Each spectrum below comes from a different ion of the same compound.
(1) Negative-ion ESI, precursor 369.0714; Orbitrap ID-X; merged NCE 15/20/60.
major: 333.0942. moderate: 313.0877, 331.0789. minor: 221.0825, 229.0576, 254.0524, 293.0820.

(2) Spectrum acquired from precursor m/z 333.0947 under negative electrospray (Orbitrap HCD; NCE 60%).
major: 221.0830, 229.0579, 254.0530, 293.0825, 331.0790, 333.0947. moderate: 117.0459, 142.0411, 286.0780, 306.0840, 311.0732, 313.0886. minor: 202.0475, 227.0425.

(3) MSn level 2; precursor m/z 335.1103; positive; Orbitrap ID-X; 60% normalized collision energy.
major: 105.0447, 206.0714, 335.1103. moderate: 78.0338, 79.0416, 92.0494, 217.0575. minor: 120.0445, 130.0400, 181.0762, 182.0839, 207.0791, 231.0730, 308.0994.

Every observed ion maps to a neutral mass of 334.1020 from 369.0714 as [M+Cl]-; 334.1020 from 333.0947 as [M-H]-; 334.1030 from 335.1103 as [M+H]+.
formula: C19H12F2N4
fragments: from the [M+Cl]- precursor, 333.0942 C19H11F2N4-, 313.0877 C19H10FN4-, 293.0820 C19H9N4-, 221.0825 C13H9N4-
smiles: Fc1ccc(Nc2nc(-c3ccncc3)nc3ccccc23)cc1F
